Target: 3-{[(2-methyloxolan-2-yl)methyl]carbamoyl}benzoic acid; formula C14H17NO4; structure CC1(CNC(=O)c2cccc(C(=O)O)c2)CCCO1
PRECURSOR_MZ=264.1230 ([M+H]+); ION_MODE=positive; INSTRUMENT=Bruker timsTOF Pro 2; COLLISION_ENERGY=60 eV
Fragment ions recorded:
#peak_mz	Abund	annotation
65.039	0.83	C5H5+
75.023	0.27	C6H3+
77.039	0.15	C6H5+
79.055	0.12	C6H7+
93.034	0.28	C6H5O+
103.018	0.16	C7H3O+
121.029	1.00	C7H5O2+
149.024	0.24	C8H5O3+
